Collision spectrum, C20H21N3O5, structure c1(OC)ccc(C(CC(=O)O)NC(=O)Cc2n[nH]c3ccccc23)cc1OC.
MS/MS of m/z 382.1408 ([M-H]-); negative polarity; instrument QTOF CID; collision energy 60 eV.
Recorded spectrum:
101.0393 9
102.0343 3
103.0559 10
131.0618 100
149.0606 2
Collision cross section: 195.4
